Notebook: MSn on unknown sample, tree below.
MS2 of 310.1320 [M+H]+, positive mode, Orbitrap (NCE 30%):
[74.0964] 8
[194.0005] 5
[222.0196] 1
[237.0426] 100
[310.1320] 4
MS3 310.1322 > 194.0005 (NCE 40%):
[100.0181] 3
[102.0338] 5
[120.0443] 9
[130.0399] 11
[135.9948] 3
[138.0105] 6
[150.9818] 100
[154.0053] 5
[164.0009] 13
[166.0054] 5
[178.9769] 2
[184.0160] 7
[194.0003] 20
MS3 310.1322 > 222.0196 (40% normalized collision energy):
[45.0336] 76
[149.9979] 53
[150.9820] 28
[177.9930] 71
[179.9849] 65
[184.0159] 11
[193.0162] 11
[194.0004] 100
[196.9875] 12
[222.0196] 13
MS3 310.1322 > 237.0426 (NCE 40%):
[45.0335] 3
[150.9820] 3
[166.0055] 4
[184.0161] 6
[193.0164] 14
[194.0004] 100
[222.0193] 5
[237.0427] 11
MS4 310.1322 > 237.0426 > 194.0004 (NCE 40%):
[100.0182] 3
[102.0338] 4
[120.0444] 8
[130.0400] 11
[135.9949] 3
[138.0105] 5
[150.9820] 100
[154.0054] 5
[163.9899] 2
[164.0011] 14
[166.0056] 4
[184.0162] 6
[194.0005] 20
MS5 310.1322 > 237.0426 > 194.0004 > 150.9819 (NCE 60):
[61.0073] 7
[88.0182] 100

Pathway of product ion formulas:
C15H21ClN3O2+ -(C6H16N2)-> C9H5ClNO2+
C15H21ClN3O2+ -(C5H14N)-> C10H7ClN2O2+
C15H21ClN3O2+ -(C4H11N)-> C11H10ClN2O2+ -(C2H5N)-> C9H5ClNO2+ -(C2H3O)-> C7H2ClNO+
1. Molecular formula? C15H20ClN3O2
2. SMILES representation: CCN(CC)CCNC(=O)c1cc(C#N)c(Cl)cc1OC
